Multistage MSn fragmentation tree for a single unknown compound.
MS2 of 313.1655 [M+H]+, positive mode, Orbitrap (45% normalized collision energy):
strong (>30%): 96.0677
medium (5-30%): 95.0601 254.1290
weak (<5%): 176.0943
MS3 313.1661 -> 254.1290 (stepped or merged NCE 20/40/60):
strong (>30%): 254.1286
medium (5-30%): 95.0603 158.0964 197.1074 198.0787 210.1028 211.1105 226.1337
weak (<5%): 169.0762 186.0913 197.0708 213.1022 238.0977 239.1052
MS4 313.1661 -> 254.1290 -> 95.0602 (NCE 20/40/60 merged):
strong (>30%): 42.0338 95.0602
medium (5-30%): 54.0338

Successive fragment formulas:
C17H21N4O2+ -(C2H5NO)-> C15H16N3O+ -(C10H9NO)-> C5H7N2+
1. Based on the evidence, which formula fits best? C17H20N4O2
2. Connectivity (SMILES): CC(=O)Nc1c(OCc2cncn2C)n(C)c2c(C)cccc12
